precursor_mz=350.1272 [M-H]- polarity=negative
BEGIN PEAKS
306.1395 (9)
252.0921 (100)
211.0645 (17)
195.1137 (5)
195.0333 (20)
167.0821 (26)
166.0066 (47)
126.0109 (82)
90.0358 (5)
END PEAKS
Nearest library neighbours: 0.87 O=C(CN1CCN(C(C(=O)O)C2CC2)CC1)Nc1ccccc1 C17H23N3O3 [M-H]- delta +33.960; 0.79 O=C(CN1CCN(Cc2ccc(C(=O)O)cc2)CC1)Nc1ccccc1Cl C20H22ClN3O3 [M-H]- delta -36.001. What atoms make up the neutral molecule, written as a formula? C17H22ClN3O3. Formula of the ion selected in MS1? C17H21ClN3O3-. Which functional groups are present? carboxylic acid, amide, tertiary amine, benzene ring, piperazine, aryl chloride. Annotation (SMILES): O=C(CN1CCN(C(C(=O)O)C2CC2)CC1)Nc1ccccc1Cl. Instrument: Bruker timsTOF Pro 2. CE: 40 eV. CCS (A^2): 188.0.
